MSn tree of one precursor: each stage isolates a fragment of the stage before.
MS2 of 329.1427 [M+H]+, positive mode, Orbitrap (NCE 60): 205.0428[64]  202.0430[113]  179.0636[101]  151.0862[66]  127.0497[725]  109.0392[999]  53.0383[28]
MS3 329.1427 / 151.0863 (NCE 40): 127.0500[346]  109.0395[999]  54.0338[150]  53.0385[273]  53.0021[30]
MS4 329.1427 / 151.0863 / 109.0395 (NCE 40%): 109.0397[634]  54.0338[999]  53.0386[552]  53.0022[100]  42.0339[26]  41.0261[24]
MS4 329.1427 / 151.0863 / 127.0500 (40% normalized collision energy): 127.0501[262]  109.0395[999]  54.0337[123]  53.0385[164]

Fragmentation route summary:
C17H21N4OS+, minus C9H10N2S gives C8H11N2O+, minus C3H6 gives C5H5N2O+
Molecular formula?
C17H20N4OS
Putative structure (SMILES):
Cc1cc(C(=O)Nc2nc3c(C)ccc(C)c3s2)n(C(C)C)n1
